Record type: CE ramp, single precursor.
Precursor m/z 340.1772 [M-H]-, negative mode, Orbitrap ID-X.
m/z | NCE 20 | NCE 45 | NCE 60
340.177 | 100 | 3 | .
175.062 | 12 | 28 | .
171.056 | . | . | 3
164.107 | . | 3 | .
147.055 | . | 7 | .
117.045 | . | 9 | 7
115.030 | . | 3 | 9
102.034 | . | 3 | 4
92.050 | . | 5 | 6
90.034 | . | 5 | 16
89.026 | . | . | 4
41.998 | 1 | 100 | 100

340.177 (C18H22N5O2-) dominates at low energy and 41.998 (CNO-) at high energy.
FORMULA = C18H23N5O2
SMILES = Cn1nnc2cc(C(=O)NC3CC(=O)N(C4CCCCC4)C3)ccc21
